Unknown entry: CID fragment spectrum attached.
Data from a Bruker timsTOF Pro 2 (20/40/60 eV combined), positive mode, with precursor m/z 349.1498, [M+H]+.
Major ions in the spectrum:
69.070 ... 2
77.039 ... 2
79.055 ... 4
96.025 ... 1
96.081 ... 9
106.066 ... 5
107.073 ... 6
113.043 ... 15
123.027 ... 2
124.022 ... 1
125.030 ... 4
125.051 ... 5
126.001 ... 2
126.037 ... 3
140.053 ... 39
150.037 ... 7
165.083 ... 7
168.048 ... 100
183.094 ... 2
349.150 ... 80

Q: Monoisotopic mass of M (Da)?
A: 348.1420
Q: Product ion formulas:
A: 168.048 C8H10NOS+, 150.037 C8H8NS+, 140.053 C7H10NS+
Q: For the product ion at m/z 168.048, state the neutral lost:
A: C9H12FN3
Q: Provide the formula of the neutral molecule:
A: C17H21FN4OS
Q: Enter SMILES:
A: c1(N2CCC(NC(=O)c3scnc3C(C)(C)C)C2)ncccc1F
